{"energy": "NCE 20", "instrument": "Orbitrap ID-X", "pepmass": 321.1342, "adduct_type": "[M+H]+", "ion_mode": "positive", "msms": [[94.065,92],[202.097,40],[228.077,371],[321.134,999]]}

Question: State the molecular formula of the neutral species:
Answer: C18H16N4O2
Question: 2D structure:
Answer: Cn1nc(-c2cccc(NC(=O)Nc3ccccc3)c2)ccc1=O
